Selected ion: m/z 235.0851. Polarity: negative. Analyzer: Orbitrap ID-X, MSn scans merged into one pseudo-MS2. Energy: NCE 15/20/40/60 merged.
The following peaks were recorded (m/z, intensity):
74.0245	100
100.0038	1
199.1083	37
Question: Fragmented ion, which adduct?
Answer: [M+Cl]-
Question: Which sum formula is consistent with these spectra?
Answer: C9H16N2O3
Question: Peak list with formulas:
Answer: 199.1083 C9H15N2O3-; 74.0245 C2H4NO2-
Question: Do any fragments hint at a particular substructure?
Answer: 74.0245 = glycinate
Question: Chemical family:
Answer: Organic acids and derivatives > Carboxylic acids and derivatives
Question: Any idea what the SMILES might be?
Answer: N(CC(=O)O)C(=O)NC1CCCCC1
Question: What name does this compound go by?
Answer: N-[(CYCLOHEXYLAMINO)CARBONYL]GLYCINE
